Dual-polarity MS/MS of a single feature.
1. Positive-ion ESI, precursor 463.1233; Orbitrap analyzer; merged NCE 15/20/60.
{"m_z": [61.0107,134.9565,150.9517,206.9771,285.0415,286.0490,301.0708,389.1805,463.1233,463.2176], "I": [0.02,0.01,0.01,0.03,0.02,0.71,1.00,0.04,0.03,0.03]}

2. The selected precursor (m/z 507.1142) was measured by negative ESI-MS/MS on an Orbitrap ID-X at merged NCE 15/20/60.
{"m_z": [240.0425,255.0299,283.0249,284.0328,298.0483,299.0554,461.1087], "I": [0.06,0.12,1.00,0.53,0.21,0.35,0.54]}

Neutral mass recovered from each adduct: 462.1160 from 463.1233 as [M+H]+; 462.1160 from 507.1142 as [M+HCOO]-.
Write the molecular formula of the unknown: C22H22O11
Which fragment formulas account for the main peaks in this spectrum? from the [M+HCOO]- precursor, 461.1087 C22H21O11-; 299.0554 C16H11O6-; 298.0483 C16H10O6-; 284.0328 C15H8O6-; 283.0249 C15H7O6-
Annotated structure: COc1c(OC2OC(CO)C(O)C(O)C2O)cc2occ(-c3ccc(O)cc3)c(=O)c2c1O
Which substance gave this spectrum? Tectoridin
